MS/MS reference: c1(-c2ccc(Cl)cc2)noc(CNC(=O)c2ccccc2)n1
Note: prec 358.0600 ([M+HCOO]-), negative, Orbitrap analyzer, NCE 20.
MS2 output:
S over 30%: 175.0503; 312.0536
M 5 to 30%: 120.0448; 41.9980; 44.9977
W up to 5%: 148.0396
